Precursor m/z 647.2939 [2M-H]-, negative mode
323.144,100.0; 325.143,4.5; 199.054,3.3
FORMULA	C16H24N2O3S
SMILES	C1CCCCC1CC(=O)Nc1ccc(CC)c(S(N)(=O)=O)c1
INSTRUMENT	Bruker timsTOF Pro 2
COLLISION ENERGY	40 eV
CCS	251.0
